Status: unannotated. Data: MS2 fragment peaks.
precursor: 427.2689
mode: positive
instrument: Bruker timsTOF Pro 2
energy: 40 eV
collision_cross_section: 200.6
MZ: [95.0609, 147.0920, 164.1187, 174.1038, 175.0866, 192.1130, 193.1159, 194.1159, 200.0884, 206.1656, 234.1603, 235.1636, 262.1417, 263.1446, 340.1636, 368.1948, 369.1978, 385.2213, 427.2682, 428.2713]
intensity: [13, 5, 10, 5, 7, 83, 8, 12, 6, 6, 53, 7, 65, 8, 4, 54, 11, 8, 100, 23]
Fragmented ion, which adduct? [M+H]+
Give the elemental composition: C22H33F3N4O
Functional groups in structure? amide; tertiary amine; piperidine; pyrazole; trifluoromethyl
Molecular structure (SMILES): CC(C)N1CCC(C(=O)N2CCC(C(F)(F)F)C3(CCC3)C2)C(c2cnn(C)c2)C1
